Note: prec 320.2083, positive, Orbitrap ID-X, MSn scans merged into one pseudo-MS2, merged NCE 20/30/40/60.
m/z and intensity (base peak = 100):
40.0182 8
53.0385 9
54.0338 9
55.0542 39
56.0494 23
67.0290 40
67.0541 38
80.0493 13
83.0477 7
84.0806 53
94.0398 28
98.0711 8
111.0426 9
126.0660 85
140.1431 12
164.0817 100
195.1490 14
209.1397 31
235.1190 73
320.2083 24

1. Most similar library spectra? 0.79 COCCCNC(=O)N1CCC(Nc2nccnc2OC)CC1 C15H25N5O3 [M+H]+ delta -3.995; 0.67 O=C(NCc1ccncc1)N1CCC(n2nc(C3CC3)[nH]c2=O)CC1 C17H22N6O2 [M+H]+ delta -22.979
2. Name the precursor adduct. [M+H]+
3. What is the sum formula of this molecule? C16H25N5O2
4. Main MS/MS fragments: 235.1190 C11H15N4O2+, 164.0817 C8H10N3O+, 126.0660 C5H8N3O+, 84.0806 C5H10N+, 67.0290 C3H3N2+
5. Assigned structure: COc1nccnc1NC1CCN(C(=O)NC2CCCC2)CC1
6. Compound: N-CYCLOPENTYL-4-[(3-METHOXYPYRAZIN-2-YL)AMINO]PIPERIDINE-1-CARBOXAMIDE
